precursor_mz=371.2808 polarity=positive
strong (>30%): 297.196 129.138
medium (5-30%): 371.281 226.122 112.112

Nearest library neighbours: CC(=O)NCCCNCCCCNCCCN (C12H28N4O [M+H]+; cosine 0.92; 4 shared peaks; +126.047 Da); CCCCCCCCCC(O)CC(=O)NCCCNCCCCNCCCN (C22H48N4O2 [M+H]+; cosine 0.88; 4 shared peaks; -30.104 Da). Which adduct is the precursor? [M+H]+. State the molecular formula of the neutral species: C22H34N4O. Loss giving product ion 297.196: C3H10N2. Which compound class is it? Benzenoids > Naphthalenes. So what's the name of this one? Naspm. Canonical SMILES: NCCCNCCCCNCCCNC(=O)Cc1cccc2ccccc12. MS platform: Orbitrap ID-X. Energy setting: NCE 20.
